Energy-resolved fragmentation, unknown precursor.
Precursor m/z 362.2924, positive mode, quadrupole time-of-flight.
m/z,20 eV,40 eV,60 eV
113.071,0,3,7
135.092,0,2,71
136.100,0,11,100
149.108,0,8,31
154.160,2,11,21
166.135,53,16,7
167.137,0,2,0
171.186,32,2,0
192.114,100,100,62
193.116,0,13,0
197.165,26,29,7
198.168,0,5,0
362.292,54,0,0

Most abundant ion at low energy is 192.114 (C10H14N3O+); at high energy it is 136.100 (C8H12N2+).
PRECURSOR_TYPE:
[M+H]+
Base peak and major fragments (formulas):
197.165 C11H21N2O+, 192.114 C10H14N3O+, 171.186 C10H23N2+, 166.135 C9H16N3+, 154.160 C10H20N+, 149.108 C9H13N2+, 136.100 C8H12N2+, 135.092 C8H11N2+
Write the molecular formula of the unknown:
C20H35N5O
Enter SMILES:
CC(CN1CC(C)CC(C)C1)NC(=O)NCC1CCCn2cc(C)nc21
Compound:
1-[1-(3,5-dimethylpiperidin-1-yl)propan-2-yl]-3-({2-methyl-5H,6H,7H,8H-imidazo[1,2-a]pyridin-8-yl}methyl)urea
